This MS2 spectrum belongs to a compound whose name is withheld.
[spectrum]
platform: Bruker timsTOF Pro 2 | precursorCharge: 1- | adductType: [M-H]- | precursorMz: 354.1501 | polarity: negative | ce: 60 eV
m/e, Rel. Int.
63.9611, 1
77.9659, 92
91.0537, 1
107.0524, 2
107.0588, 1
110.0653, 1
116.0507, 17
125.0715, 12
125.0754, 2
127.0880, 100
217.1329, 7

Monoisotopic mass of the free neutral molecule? 355.1566. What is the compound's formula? C16H25N3O4S. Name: N-{[2-(ethoxymethyl)phenyl]methyl}-1-sulfamoylpiperidine-4-carboxamide. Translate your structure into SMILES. CCOCc1ccccc1CNC(=O)C1CCN(S(N)(=O)=O)CC1.
